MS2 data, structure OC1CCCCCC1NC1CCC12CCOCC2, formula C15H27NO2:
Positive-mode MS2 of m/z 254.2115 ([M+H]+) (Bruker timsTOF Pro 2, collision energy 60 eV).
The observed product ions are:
-----
79.0549[1000]
77.0393[855]
81.0707[533]
91.0550[460]
67.0551[146]
95.0862[134]
65.0396[84]
93.0708[79]
83.0497[77]
105.0709[58]
103.0547[29]
-----
